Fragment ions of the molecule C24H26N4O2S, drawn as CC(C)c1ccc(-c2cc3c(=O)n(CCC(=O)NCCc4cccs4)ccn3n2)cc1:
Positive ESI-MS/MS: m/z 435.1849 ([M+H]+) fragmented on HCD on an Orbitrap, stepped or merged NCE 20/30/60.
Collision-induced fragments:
BIG PEAKS: 111.0259 [C6H7S+]; 254.1288 [C15H16N3O+]; 308.1393 [C18H18N3O2+]. MID-SIZE PEAKS: 55.0176 [C3H3O+]; 72.0440 [C3H6NO+]; 182.0633 [C9H12NOS+]; 212.0820 [C12H10N3O+]; 266.1289 [C16H16N3O+]; 435.1849 [C24H27N4O2S+]. SMALL PEAKS: 109.0391; 153.0111; 185.0713; 308.0982.
